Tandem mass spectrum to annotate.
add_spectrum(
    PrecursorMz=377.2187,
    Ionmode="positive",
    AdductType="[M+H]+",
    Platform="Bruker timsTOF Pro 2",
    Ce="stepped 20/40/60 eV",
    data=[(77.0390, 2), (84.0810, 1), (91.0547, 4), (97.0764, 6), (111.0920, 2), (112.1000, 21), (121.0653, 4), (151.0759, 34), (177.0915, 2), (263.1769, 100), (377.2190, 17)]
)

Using [M+H]+, the arithmetic 377.2187 - 1.0073 gives 376.2114 Da for M.
formula_candidates=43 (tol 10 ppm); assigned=C19H28N4O4; error=+1.0 ppm; rdbe=8
Consistent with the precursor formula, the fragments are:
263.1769 C15H23N2O2+, loss of C4H6N2O2
151.0759 C9H11O2+, loss of C10H18N4O2
121.0653 C8H9O+, loss of C11H20N4O3
112.1000 C6H12N2+, loss of C13H17N2O4
97.0764 C5H9N2+, loss of C14H20N2O4
Annotated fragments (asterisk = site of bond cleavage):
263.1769 *C(C)N1CCN(Cc2cc(OC)cc(OC)c2)CC1
151.0759 *Cc1cc(OC)cc(OC)c1
112.1000 *C(C)N1CCN(*)CC1
97.0764 *CN1CCN(*)CC1
Our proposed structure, COCc1noc(C(C)N2CCN(Cc3cc(OC)cc(OC)c3)CC2)n1, matches the formula C19H28N4O4.
